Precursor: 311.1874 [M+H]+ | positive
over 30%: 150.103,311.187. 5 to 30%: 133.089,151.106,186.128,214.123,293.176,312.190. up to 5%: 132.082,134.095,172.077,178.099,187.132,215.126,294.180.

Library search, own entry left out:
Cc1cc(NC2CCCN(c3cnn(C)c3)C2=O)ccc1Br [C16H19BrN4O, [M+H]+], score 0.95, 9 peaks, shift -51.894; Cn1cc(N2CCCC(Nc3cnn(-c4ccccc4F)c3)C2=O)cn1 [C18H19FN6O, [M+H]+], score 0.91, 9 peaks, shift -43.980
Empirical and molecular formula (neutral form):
C18H22N4O
Parent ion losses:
H2O (water) to 293.176
Tentative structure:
Cn1cc(N2CCCC(Nc3ccc4c(c3)CCC4)C2=O)cn1
Instrument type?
Bruker timsTOF Pro 2
Energy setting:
20 eV
CCS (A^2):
182.3
